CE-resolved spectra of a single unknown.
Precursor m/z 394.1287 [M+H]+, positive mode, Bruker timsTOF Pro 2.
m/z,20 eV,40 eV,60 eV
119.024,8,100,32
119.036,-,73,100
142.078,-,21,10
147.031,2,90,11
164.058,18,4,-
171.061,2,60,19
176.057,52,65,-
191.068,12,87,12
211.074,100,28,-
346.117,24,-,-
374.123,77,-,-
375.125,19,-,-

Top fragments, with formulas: 374.123 C18H15F3N5O+; 176.057 C7H6N5O+; 164.058 C6H6N5O+; 147.031 C6H3N4O+; 119.036 C5H3N4+
Which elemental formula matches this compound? C18H15F4N5O
SMILES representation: O=C(c1ccc2[nH]nnc2n1)N1CCC(F)(c2ccccc2C(F)(F)F)CC1
